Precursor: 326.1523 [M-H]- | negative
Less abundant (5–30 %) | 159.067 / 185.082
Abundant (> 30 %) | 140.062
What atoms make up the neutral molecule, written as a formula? C16H18FN7. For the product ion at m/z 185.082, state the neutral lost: C6H8FN3. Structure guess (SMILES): C1CN(c2ncnc(CC)c2F)CCN1c1ncnc2cc[nH]c12. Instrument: Orbitrap ID-X. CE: NCE 45.
